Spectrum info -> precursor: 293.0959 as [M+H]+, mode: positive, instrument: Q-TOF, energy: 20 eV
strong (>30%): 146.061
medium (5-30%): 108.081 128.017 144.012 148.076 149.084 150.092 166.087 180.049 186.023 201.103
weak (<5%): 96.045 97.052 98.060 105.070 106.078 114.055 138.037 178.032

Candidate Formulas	C14H16N2O3S (+1.6 ppm), C19H13FO2 (-4.6 ppm), C13H21ClO3S (-4.7 ppm), C14H19ClF2S (+7.6 ppm), C11H20N2O3S2 (-10.0 ppm); 48 CHNOPSFCl formulas within 10 ppm
Formula	C14H16N2O3S
Smiles	Cc1ccc(NC(=O)CS(=O)Cc2cc(C)on2)cc1
Name	2-[(5-methyl-1,2-oxazol-3-yl)methanesulfinyl]-N-(4-methylphenyl)acetamide
